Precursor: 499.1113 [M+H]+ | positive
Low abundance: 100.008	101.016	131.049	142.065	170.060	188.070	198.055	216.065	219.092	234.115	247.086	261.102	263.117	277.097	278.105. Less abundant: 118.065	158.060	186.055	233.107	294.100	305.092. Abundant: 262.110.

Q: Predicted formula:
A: C23H22N4O5S2
Q: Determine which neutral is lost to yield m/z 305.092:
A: C5H10N2O2S2
Q: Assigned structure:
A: CCOC(=O)C1(C)C=C(Nc2ccc(S(=O)(=O)Nc3nccs3)cc2)C(=O)N1c1ccccc1
Q: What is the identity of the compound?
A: ethyl 2-methyl-5-oxo-1-phenyl-4-[4-(1,3-thiazol-2-ylsulfamoyl)anilino]pyrrole-2-carboxylate
Q: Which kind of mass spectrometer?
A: Orbitrap ID-X
Q: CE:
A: 60% (normalized)
